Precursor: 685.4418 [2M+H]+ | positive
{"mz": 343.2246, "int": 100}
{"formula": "C18H26N6O", "fragments": "343.2246 C18H27N6O+", "instrument": "Bruker timsTOF Pro 2", "collision_energy": "20 eV", "ccs": "257.6"}
